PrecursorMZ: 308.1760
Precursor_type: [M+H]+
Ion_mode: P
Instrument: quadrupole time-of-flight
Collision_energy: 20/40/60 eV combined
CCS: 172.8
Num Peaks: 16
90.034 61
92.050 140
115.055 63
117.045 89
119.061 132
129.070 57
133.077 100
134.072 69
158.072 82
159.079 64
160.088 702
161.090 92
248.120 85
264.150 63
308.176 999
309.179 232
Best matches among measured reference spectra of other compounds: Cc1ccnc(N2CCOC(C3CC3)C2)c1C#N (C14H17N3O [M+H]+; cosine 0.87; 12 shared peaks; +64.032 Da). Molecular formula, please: C19H21N3O. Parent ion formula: C19H22N3O+. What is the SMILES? Cc1ccc(C2CN(c3nc(C)ccc3C#N)CCO2)c(C)c1.
